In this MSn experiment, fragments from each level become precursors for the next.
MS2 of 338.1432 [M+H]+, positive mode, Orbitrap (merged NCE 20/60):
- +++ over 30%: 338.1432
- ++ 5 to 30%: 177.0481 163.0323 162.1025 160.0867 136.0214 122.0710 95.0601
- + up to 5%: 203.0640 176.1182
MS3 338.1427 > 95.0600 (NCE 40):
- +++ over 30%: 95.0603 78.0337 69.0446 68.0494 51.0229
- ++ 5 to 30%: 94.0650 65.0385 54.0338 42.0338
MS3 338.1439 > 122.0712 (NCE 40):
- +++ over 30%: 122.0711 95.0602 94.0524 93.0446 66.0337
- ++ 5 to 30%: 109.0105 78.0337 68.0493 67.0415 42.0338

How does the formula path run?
C18H20N5S+ -(C13H13N3S)-> C5H7N2+
C18H20N5S+ -(C12H12N2S)-> C6H8N3+
Question: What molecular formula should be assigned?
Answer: C18H19N5S
Question: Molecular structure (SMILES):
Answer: Cc1ccc(N2CC3CN(c4nc5ccccc5s4)CC3C2)nn1
